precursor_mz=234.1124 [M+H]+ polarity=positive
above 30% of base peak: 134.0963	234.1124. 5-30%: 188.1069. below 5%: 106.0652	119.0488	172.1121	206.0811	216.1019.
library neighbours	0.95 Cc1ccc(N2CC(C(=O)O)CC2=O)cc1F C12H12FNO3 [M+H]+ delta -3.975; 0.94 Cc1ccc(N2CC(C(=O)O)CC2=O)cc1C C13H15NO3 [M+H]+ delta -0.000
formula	C13H15NO3
fragments	216.1019 C13H14NO2+; 188.1069 C12H14NO+; 134.0963 C9H12N+
smiles	CCc1ccccc1N1CC(C(=O)O)CC1=O
instrument	Orbitrap ID-X
collision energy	NCE 20
